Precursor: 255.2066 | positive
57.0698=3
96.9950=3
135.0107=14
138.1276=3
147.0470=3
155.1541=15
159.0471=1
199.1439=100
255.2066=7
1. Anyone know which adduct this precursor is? [M+H]+
2. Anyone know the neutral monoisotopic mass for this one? 254.1994
3. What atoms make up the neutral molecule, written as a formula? C14H26N2O2
4. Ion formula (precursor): C14H27N2O2+
5. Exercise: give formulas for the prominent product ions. 199.1439 C10H19N2O2+, 155.1541 C9H19N2+, 138.1276 C9H16N+
6. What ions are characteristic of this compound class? 57.0698 = butyl cation
7. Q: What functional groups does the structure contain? secondary amine, carbamate, piperidine
8. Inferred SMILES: CC(C)(C)OC(=O)N1CC(CC2CCNCC2)C1
9. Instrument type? Orbitrap ID-X
10. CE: NCE 20
